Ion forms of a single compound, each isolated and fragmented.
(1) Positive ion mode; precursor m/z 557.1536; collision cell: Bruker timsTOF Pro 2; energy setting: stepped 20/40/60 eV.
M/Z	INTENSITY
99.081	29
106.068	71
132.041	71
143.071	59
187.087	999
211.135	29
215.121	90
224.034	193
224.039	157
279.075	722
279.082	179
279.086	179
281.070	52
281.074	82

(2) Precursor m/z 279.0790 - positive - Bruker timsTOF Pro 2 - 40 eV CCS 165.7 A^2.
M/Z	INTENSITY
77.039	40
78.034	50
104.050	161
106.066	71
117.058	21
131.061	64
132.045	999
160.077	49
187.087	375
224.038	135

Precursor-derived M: 278.0732 from 557.1536 as [2M+H]+; 278.0717 from 279.0790 as [M+H]+.
- Composition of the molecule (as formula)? C13H14N2O3S
- Main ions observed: from the [M+H]+ precursor, 224.038 C10H10NO3S+; 187.087 C11H11N2O+; 132.045 C8H6NO+; 106.066 C7H8N+; 104.050 C7H6N+
- Candidate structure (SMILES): C#CCNC(=O)c1ccc(N2CCCS2(=O)=O)cc1
